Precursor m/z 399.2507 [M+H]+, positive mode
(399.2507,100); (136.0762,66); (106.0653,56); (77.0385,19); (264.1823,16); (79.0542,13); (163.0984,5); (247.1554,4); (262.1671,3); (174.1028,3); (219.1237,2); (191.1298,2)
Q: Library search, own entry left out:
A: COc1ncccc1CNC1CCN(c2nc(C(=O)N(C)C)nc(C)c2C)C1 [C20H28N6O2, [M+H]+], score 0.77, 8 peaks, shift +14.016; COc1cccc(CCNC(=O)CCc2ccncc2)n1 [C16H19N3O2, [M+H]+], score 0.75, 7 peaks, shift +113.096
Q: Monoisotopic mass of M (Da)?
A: 398.2430
Q: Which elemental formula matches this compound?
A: C21H30N6O2
Q: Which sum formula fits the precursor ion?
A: C21H31N6O2+
Q: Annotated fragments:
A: 264.1823 C13H22N5O+; 262.1671 C13H20N5O+; 247.1554 C13H19N4O+; 163.0984 C8H11N4+; 136.0762 C8H10NO+; 106.0653 C7H8N+; 77.0385 C6H5+
Q: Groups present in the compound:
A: amide; methoxy; secondary amine; pyridine; pyrrolidine; pyrimidine
Q: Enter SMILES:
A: COc1cc(C)ncc1CNC1CCN(c2nc(C(=O)N(C)C)nc(C)c2C)C1
Q: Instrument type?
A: Bruker timsTOF Pro 2
Q: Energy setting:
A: 20/40/60 eV combined
Q: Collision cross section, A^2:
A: 191.3
